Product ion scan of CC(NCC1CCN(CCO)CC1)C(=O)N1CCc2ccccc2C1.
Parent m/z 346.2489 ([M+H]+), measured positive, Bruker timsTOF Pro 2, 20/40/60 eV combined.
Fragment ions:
Masse 98.0967, Int. 5
Masse 124.1124, Int. 4
Masse 140.1073, Int. 11
Masse 142.1231, Int. 100
Masse 346.2490, Int. 21
